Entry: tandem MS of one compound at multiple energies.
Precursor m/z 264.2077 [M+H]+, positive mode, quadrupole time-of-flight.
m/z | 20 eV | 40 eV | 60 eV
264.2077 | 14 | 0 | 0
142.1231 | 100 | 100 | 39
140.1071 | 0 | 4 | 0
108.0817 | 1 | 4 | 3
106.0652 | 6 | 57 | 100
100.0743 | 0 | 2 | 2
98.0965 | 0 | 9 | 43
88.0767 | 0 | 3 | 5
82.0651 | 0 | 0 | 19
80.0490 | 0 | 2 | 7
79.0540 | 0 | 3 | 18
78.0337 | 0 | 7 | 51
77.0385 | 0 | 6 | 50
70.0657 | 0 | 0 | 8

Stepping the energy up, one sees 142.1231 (C8H16NO+) lose its lead to 106.0652 (C7H8N+).
Q: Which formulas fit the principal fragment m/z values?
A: 142.1231 C8H16NO+, 106.0652 C7H8N+, 98.0965 C6H12N+, 82.0651 C5H8N+, 79.0540 C6H7+, 78.0337 C5H4N+, 77.0385 C6H5+
Q: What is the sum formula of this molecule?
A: C15H25N3O
Q: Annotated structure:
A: CC(NCC1CCN(CCO)CC1)c1cccnc1
